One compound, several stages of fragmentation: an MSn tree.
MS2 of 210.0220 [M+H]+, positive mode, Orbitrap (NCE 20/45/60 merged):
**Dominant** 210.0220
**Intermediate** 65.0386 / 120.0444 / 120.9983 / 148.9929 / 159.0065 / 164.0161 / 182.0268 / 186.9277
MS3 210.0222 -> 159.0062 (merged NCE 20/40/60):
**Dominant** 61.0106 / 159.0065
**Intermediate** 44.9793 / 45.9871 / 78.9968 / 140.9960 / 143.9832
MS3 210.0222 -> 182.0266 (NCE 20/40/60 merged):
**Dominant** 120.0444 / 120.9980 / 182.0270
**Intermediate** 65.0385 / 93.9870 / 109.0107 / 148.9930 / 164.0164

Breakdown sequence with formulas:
C9H8NO3S+ -(CO)-> C8H8NO2S+
FORMULA: C9H7NO3S
SMILES: COc1ccc2c(C(=O)O)nsc2c1
